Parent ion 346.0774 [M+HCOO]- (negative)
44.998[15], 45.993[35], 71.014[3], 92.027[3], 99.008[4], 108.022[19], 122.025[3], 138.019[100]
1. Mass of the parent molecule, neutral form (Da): 301.0798
2. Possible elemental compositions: C13H14ClF2N3O (-0.5 ppm), C12H15NO8 (-1.9 ppm), C9H21ClN3O2PS (+3.8 ppm); 21 CHNOPSFCl formulas within 5 ppm
3. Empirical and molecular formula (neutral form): C12H15NO8
4. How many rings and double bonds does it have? 6
5. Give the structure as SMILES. O=[N+]([O-])c1ccccc1OC1OC(CO)C(O)C(O)C1O
6. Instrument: Orbitrap ID-X, MSn scans merged into one pseudo-MS2
7. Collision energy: stepped or merged NCE 15/20/40/60
